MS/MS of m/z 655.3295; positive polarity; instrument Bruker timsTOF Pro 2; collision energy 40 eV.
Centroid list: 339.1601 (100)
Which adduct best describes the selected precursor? [2M+Na]+
Elemental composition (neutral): C17H21FN4O
